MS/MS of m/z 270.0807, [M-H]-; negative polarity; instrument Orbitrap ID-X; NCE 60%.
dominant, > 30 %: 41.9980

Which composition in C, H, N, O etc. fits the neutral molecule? C12H17NO4S
Unsaturation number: 5
Which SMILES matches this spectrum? CC(C)(C)OC(=O)NC(CC(=O)O)c1ccsc1
